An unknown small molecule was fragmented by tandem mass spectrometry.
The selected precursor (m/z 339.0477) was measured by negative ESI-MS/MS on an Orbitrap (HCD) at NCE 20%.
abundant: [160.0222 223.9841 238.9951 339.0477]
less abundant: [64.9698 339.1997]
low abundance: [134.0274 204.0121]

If [M-H]- is correct, the neutral compound is 339.0477 + 1.0073 = 340.0550 Da.
59 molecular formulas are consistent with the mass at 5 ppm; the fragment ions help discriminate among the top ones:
C14H16N2O4S2 -0.5 ppm, 99%
C8H15F3N2O7S -0.7 ppm, 99%
C12H16ClF2N2O3P -1.6 ppm, 97%
Parsimony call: C14H16N2O4S2 (-0.5 ppm, RDBE 8) beats C8H15F3N2O7S, which covers the fragments equally but needs more heteroatom kinds.
So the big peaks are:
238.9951 C9H7N2O2S2-, loss of C5H8O2
223.9841 C9H6NO2S2-, loss of C5H9NO2
160.0222 C9H6NS-, loss of C5H9NO4S
64.9698 HO2S-, loss of C14H14N2O2S
Cleavage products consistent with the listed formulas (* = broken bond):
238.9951 *NS(=O)(=O)c1cnc(-c2ccccc2)s1
223.9841 *S(=O)(=O)c1cnc(-c2ccccc2)s1
160.0222 *c1cnc(-c2ccccc2)s1
What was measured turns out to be O=C(O)C(NS(=O)(=O)c1cnc(-c2ccccc2)s1)C(C)C, i.e. C14H16N2O4S2.
